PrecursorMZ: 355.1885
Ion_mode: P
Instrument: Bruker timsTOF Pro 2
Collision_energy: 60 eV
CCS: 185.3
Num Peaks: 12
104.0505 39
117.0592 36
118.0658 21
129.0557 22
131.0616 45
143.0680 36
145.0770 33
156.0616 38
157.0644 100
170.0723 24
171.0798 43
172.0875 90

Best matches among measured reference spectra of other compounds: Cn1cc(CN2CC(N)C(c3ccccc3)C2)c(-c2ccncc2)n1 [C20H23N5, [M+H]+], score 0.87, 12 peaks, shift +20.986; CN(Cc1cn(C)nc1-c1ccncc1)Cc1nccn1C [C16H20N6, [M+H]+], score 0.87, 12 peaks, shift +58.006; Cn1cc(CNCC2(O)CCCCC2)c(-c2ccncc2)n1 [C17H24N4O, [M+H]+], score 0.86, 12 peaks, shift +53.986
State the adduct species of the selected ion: [M+H]+
Which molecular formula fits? C18H22N6O2
Unsaturation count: 11
Structure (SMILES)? Cc1noc(C2CN(Cc3cn(C)nc3-c3ccncc3)CC(C)O2)n1
